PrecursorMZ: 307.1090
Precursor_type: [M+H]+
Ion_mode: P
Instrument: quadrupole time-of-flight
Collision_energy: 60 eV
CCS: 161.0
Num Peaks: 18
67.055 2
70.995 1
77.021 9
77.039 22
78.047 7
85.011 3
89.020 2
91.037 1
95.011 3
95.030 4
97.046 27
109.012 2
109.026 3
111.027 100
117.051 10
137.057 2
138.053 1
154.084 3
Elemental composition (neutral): C13H17F3N2OS. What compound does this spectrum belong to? N-[1-(thiophen-2-yl)ethyl]-3-(trifluoromethyl)piperidine-1-carboxamide. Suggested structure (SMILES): CC(NC(=O)N1CCCC(C(F)(F)F)C1)c1cccs1.
